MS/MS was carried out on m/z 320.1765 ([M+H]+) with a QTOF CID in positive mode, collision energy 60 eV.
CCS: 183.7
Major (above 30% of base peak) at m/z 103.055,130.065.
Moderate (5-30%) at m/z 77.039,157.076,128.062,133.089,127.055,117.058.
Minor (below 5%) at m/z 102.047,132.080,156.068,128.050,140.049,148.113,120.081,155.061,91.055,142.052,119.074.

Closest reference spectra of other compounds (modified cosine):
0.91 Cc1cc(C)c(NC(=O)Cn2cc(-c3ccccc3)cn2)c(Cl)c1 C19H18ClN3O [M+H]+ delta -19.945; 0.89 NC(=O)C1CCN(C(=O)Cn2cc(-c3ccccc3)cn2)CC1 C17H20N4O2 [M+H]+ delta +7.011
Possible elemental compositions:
C20H21N3O (+2.4 ppm), C13H18FN9 (+7.2 ppm), C17H25N3OS (-8.2 ppm); 23 CHNOPSFCl formulas within 10 ppm
State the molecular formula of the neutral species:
C20H21N3O
Annotate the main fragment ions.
157.076 C10H9N2+; 133.089 C9H11N+; 130.065 C9H8N+; 103.055 C8H7+; 77.039 C6H5+
In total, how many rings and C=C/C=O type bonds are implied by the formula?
12
Inferred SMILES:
CCc1cccc(C)c1NC(=O)Cn1cc(-c2ccccc2)cn1
